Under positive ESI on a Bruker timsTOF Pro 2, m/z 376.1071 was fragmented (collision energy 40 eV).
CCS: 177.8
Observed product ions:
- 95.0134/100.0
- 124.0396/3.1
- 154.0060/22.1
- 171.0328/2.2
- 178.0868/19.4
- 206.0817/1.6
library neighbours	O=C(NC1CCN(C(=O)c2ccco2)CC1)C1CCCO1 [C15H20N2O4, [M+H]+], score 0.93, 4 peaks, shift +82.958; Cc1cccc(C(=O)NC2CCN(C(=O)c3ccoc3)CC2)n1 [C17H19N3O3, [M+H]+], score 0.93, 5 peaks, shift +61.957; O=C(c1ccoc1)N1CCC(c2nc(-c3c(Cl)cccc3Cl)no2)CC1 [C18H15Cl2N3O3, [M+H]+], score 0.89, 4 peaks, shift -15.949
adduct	[M+H]+
candidate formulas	C17H18FN5S2 (+2.8 ppm), C18H18ClN3O4 (+3.3 ppm), C15H20F2N3O2PS (+4.4 ppm), C12H27ClN3O2PS2 (+7.3 ppm), C11H15ClFN9O3 (+7.4 ppm); 126 CHNOPSFCl formulas within 10 ppm
formula	C18H18ClN3O4
smiles	C1(C(=O)Nc2ccc(C(N)=O)c(Cl)c2)CCN(C(=O)c2ccoc2)CC1
